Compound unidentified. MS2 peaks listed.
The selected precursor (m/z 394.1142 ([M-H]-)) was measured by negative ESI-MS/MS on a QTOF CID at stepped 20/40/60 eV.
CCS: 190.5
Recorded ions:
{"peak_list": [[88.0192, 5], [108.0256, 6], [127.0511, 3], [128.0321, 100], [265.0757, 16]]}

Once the [M-H]- adduct is accounted for, M = 394.1142 + 1.0073 = 395.1215 Da.
Formula: C19H20ClF2N3O2, +0.7 ppm, RDBE 10 (one of 143 candidates at 10 ppm).
Fragment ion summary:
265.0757 C13H14ClN2O2-, loss of C6H5F2N
128.0321 C6H4F2N-, loss of C13H15ClN2O2
127.0511 C5H7N2O2-, loss of C14H12ClF2N
108.0256 C6H3FN-, loss of C13H16ClFN2O2
88.0192 C6H2N-, loss of C13H17ClF2N2O2
For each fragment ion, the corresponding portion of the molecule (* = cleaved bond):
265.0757 *C(=O)CN(C)CC(=O)NCCc1ccc(Cl)cc1
128.0321 *Nc1cc(F)cc(F)c1
Conclusion: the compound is CN(CC(=O)NCCc1ccc(Cl)cc1)CC(=O)Nc1cc(F)cc(F)c1, formula C19H20ClF2N3O2.
